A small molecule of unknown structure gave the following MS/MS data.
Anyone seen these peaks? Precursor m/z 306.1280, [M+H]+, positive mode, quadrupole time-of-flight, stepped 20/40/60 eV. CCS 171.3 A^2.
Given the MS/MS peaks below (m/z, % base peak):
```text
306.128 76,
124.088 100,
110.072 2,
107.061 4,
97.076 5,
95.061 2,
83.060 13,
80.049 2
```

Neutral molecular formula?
C15H19N3O2S
Molecular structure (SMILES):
Cc1nn(C)c(NS(=O)(=O)c2ccc3c(c2)CCC3)c1C
